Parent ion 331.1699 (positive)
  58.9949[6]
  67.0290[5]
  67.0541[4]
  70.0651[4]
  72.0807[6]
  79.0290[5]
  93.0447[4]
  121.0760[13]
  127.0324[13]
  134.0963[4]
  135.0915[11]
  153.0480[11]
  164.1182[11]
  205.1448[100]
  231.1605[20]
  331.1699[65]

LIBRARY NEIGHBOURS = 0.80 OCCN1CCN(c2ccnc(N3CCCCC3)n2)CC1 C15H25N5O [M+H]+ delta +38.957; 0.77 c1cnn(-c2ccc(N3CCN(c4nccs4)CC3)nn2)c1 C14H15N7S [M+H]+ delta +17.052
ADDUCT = [M+H]+
NEUTRAL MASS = 330.1627
FORMULA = C16H22N6S
NAME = 2-methyl-4-(pyrrolidin-1-yl)-6-[4-(1,3-thiazol-2-yl)piperazin-1-yl]pyrimidine
SMILES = Cc1nc(N2CCCC2)cc(N2CCN(c3nccs3)CC2)n1
INSTRUMENT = Orbitrap ID-X, MSn scans merged into one pseudo-MS2
COLLISION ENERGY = stepped or merged NCE 20/40/45/60
